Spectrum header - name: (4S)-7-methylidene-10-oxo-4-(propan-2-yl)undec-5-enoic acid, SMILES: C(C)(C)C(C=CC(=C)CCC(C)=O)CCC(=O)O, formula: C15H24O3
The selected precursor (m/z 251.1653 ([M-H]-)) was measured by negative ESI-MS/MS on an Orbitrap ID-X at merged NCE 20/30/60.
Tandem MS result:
41.003 8 C2HO-
57.034 100 C3H5O-
93.034 3 C6H5O-
123.045 6
151.113 6 C10H15O-
207.175 11 C14H23O-
251.164 15 C15H23O3-
